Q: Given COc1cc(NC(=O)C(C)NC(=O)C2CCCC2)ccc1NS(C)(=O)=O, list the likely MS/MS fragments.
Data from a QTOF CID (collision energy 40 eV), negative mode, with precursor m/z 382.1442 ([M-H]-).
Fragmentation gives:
**TALL [above 30% of base peak]** 78.986 [CH3O2S-] 289.144
**MEDIUM [5-30%]** 63.963 [O2S-] 121.041 [C6H5N2O-] 122.049 [C6H6N2O-] 149.036
**SHORT [below 5%]** 200.024 215.049 [C8H11N2O3S-] 382.146 [C17H24N3O5S-]
CCS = 201.9
